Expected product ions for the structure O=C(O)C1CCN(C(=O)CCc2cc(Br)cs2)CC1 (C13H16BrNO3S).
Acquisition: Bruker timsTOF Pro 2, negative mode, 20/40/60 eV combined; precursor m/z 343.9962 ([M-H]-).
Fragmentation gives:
  [78.9194,322]
  [128.0718,999]
  [160.9071,148]
  [343.9960,944]
Ion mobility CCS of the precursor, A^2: 181.5
